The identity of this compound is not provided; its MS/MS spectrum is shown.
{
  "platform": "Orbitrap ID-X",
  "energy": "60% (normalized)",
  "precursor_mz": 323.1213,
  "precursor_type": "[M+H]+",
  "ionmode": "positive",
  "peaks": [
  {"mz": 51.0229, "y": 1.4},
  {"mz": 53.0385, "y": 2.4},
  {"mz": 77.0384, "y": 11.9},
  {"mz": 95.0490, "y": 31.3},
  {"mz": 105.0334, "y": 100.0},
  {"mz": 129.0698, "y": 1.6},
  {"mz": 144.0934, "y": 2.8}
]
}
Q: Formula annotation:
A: C19H18N2OS
Q: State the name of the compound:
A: INH6
Q: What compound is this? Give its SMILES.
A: c1c(C)cc(C)c(-c2csc(NC(=O)c3ccccc3)n2)c1C
